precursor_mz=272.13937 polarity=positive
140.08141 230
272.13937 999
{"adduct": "[M+H]+", "neutral_mass": "271.1321", "candidate_formulas": "C15H17N3O2 (+0.1 ppm), C7H21N5O4S (+2.5 ppm), C8H17N9S (-2.5 ppm); 10 CHNOPSFCl formulas within 5 ppm", "formula": "C15H17N3O2", "fragments": "140.08141 C6H10N3O+", "instrument": "Orbitrap ID-X", "collision_energy": "NCE 15%"}
